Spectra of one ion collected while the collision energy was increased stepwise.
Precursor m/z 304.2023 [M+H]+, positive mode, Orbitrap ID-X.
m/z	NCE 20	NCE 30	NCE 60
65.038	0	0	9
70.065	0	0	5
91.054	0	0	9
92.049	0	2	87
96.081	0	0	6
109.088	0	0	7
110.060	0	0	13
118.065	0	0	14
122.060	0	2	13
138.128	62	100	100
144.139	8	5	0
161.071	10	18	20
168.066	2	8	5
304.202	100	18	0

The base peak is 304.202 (C17H26N3O2+) when the collision energy is low and 138.128 (C9H16N+) when it is high.
1. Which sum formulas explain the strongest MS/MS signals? 161.071 C9H9N2O+, 138.128 C9H16N+, 122.060 C7H8NO+, 110.060 C6H8NO+, 92.049 C6H6N+
2. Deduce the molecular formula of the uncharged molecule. C17H25N3O2
3. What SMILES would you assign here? COc1cc(C)cnc1C(=O)NCC1CCN(C2CC2)CC1
4. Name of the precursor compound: N-[(1-cyclopropylpiperidin-4-yl)methyl]-3-methoxy-5-methylpyridine-2-carboxamide
